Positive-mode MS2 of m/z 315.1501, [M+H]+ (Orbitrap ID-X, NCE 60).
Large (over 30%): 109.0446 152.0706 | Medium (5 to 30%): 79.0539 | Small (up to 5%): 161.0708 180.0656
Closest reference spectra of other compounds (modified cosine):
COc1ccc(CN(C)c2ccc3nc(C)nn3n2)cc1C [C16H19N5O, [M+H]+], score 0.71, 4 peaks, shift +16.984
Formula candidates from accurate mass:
C11H27N2O4PS (-0.3 ppm), C18H19FN2O2 (-0.7 ppm), C13H20ClFN6 (+2.0 ppm), C15H20F2N2O3 (-4.4 ppm); 22 CHNOPSFCl formulas within 5 ppm
Which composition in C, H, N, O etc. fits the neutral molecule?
C18H19FN2O2
Unsaturation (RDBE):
10
Predicted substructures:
amide; benzene ring; pyridine; aryl fluoride
Propose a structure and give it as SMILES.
CC(Cc1ccccc1F)NC(=O)c1cc2c(cn1)OCCC2
